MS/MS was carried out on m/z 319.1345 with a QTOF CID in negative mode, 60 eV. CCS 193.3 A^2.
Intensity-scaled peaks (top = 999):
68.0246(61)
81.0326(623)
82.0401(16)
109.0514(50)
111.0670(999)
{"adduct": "[M-H]-", "formula": "C14H20N6OS", "name": "1-(5-cyclohexyl-1,3-thiazol-2-yl)-3-methyl-3-[(4H-1,2,4-triazol-3-yl)methyl]urea", "smiles": "CN(Cc1nnc[nH]1)C(=O)Nc1ncc(C2CCCCC2)s1"}
